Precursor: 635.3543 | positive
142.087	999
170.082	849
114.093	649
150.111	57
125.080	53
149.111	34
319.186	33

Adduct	[2M+H]+
Formula	C17H23N3O3
Fragments	170.082 C8H12NO3+, 142.087 C7H12NO2+, 114.093 C6H12NO+
Smiles	O=C(CN1CCCCC(O)C1=O)N(Cc1ccncc1)C1CC1
Instrument	Bruker timsTOF Pro 2
Collision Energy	60 eV
Ccs	241.5
